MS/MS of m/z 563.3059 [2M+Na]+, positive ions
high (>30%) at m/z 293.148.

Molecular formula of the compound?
C13H22N2O4
Determine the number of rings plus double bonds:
4
Instrument:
Bruker timsTOF Pro 2
Collision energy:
20 eV
Collision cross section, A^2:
225.1
